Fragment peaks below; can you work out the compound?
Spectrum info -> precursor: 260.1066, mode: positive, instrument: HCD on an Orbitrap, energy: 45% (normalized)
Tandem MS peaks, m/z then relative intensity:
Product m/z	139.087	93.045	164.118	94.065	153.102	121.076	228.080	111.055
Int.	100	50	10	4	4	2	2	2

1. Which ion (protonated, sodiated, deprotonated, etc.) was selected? [M+H]+
2. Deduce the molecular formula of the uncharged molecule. C10H17N3O3S
3. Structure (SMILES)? CCNS(=O)(=O)c1cc(NCCOC)ccn1
4. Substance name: N-ethyl-4-[(2-methoxyethyl)amino]pyridine-2-sulfonamide
